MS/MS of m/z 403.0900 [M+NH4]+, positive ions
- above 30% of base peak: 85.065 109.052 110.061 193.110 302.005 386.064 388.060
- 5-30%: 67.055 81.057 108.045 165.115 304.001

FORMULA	C17H17ClFNO4S
FRAGMENTS	386.064 C17H18ClFNO4S+; 302.005 C12H10ClFNO3S+; 110.061 C6H8NO+; 85.065 C5H9O+; 81.057 C5H7N+
SMILES	O=S(=O)(Nc1cccc(OCC2CCCO2)c1)c1ccc(Cl)cc1F
INSTRUMENT	Bruker timsTOF Pro 2
COLLISION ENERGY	20/40/60 eV combined
CCS	188.8
